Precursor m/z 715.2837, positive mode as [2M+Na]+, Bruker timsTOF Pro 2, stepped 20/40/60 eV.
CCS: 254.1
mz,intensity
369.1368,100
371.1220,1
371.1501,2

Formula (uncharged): C17H22N4O2S. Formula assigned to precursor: C34H44N8NaO4S2+. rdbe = 9.
